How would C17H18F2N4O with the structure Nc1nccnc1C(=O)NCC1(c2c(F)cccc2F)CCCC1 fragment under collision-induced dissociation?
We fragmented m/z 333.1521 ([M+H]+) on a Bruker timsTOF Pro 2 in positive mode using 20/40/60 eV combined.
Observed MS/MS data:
94.0405|0.15 C4H4N3+;
95.0484|0.07;
122.0356|0.08 C5H4N3O+;
127.0359|0.51 C7H5F2+;
133.0456|0.02;
139.0624|0.05 C5H7N4O+;
141.0518|0.02 C8H7F2+;
152.0701|0.02 C6H8N4O+;
153.0525|0.10 C9H7F2+;
195.0991|0.02 C12H13F2+;
333.1544|1.00 C17H19F2N4O+
CCS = 179.2
